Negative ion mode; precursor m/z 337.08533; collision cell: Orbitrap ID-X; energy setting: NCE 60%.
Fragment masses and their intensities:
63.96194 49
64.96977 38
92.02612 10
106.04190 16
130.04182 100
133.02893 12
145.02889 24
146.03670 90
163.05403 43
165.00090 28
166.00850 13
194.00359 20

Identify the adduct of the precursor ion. [M-H]-. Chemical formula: C15H18N2O5S. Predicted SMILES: Cc1c(C(=O)O)oc2ccc(S(=O)(=O)N3CCN(C)CC3)cc12.
